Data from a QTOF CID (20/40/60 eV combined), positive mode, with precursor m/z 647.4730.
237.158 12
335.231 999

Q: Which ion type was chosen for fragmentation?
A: [2M+Na]+
Q: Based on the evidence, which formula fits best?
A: C17H32N2O3
Q: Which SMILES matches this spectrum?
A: C1CCCC(O)(CC(=O)N2CC(C)N(CCOC)C(C)C2)C1
